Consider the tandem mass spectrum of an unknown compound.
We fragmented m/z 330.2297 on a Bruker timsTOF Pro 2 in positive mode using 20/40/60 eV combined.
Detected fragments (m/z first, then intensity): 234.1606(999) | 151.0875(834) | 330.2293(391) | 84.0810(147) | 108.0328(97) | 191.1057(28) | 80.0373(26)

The [M+H]+ assignment implies a neutral mass of 330.2297 - 1.0073 = 329.2224 Da.
Tolerance 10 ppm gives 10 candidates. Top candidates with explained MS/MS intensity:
C15H28FN5O2 -0.8 ppm, 52%
C16H32N3O2P -2.4 ppm, 52%
C18H27N5O +2.6 ppm, 100%
C13H27F4N5 +6.6 ppm, 54%
C15H31N5OS -7.6 ppm, 52%
Since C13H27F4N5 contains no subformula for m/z 151.0875, and C18H27N5O yields C8H11N2O+, the latter is preferred.
Top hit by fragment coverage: C18H27N5O [+2.6 ppm, RDBE 8]
Main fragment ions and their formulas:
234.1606 C13H20N3O+, loss of C5H8N2
151.0875 C8H11N2O+, loss of C10H17N3
84.0810 C5H10N+, loss of C13H18N4O
Annotation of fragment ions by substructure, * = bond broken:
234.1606 *CC1CCCN1C(=O)c1cc(CC(C)C)n[nH]1
151.0875 *C(=O)c1cc(CC(C)C)n[nH]1
84.0810 *CC1CCCN1*
Structure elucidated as Cc1cc(C)n(CC2CCCN2C(=O)c2cc(CC(C)C)n[nH]2)n1; its formula is C18H27N5O.
